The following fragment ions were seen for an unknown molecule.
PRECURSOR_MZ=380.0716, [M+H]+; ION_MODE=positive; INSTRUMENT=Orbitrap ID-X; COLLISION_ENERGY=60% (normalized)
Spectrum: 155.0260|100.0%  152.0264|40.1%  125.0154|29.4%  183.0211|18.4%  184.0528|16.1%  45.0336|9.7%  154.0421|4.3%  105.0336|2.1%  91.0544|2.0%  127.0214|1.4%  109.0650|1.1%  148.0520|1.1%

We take [M+H]+, so the intact neutral weighs 380.0716 - 1.0073 = 379.0643 Da.
formula_candidates=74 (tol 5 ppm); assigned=C18H18ClNO4S; error=-0.5 ppm; rdbe=10
Annotated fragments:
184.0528 C9H11ClNO+, loss of C9H8O3S
183.0211 C9H8ClO2+, loss of C9H11NO2S
155.0260 C8H8ClO+, loss of C10H11NO3S
154.0421 C8H9ClN+, loss of C10H10O4S
152.0264 C8H7ClN+, loss of C10H12O4S
125.0154 C7H6Cl+, loss of C11H13NO4S; chlorobenzyl
45.0336 C2H5O+, loss of C16H14ClNO3S
Substructures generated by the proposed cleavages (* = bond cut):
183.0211 *C(C(=O)OC)c1ccccc1Cl
155.0260 *C(=O)C(*)c1ccccc1Cl
125.0154 *C(*)c1ccccc1Cl
Final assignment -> vicagrel, C18H18ClNO4S, COC(=O)C(c1ccccc1Cl)N1CCc2sc(OC(C)=O)cc2C1
